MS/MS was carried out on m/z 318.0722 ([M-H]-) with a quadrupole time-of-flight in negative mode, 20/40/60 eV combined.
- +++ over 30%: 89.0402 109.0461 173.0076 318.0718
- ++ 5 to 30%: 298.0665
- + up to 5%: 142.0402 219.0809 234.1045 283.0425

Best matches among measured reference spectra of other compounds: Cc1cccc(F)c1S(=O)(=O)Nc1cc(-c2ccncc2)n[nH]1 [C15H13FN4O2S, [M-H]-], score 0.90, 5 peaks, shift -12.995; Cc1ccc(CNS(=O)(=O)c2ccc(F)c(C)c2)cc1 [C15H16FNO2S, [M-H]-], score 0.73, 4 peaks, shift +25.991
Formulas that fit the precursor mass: C15H14FN3O2S (+1.3 ppm), C8H18ClN3O8 (+3.9 ppm), C10H9N9O4 (+5.4 ppm); 63 CHNOPSFCl formulas within 10 ppm
Assigned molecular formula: C15H14FN3O2S
Assigned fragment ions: 298.0665 C15H12N3O2S-, 283.0425 C14H9N3O2S-, 173.0076 C7H6FO2S-, 109.0461 C7H6F-, 89.0402 C7H5-
Which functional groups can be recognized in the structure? aniline nitrogen, nitrile, sulfonamide, benzene ring, aryl fluoride
SMILES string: CNc1ccc(C#N)cc1NS(=O)(=O)c1ccc(C)cc1F
